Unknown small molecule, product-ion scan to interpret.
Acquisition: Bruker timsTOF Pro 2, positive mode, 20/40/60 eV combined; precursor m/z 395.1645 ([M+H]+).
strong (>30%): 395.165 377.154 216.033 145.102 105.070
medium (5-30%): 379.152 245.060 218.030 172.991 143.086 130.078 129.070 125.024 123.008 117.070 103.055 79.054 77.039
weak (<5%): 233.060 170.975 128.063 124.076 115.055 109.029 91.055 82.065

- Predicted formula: C19H26N2O5S
- Which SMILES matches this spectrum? Cc1ccc(CC(CO)CNC(=O)c2cc(S(=O)(=O)N(C)C)c(C)o2)cc1
